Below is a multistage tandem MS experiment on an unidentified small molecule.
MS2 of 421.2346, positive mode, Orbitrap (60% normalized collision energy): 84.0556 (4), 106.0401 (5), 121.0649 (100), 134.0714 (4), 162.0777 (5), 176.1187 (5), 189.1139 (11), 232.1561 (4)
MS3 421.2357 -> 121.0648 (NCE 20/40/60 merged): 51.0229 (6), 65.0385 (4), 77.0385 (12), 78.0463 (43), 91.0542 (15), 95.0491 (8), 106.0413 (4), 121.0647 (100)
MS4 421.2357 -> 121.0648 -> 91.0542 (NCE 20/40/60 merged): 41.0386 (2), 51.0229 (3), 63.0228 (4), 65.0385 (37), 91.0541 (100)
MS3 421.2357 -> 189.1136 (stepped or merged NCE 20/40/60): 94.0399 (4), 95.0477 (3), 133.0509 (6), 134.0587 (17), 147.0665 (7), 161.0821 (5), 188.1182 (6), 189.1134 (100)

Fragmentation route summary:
C23H29N6O2+ -(C15H20N6O)-> C8H9O+ -(CH2O)-> C7H7+
Selected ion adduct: [M+H]+
Candidate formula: C23H28N6O2
Predicted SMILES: COc1ccc(CCC(=O)Nc2cnn(-c3ncncc3N3CCC(C)CC3)c2)cc1
What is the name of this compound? 3-(4-METHOXYPHENYL)-N-{1-[5-(4-METHYLPIPERIDIN-1-YL)PYRIMIDIN-4-YL]-1H-PYRAZOL-4-YL}PROPANAMIDE
